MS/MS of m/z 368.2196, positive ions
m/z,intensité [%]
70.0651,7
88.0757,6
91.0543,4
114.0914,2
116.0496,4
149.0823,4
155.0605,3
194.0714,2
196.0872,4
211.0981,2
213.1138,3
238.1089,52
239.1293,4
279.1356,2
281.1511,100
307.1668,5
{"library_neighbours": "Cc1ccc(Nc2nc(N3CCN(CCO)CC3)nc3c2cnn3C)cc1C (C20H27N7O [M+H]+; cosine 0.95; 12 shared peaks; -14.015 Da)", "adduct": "[M+H]+", "neutral_mass": "367.2121", "formula": "C19H25N7O", "precursor_ion": "C19H26N7O+", "rdbe": "11", "groups": "alcohol; tertiary amine; aniline nitrogen; benzene ring; piperazine; pyrazole; pyrimidine", "smiles": "Cc1ccccc1Nc1nc(N2CCN(CCO)CC2)nc2c1cnn2C", "instrument": "Orbitrap ID-X", "collision_energy": "60% (normalized)"}
